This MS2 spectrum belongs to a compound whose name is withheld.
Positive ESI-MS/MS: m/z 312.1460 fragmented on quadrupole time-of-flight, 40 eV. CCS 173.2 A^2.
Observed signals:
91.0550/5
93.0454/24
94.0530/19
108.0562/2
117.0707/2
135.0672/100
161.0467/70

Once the [M+H]+ adduct is accounted for, M = 312.1460 - 1.0073 = 311.1387 Da.
Taking C16H17N5O2 from the 27 candidates at 10 ppm (+1.6 ppm error, RDBE 11).
Working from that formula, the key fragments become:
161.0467 C7H5N4O+, loss of C9H13NO
135.0672 C6H7N4+, loss of C10H11NO2
91.0550 C7H7+, loss of C9H11N5O2; benzyl/tropylium
The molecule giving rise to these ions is c1cccc(CC(CO)NC(=O)Nc2nnc3ccccn23)c1 (C16H17N5O2).
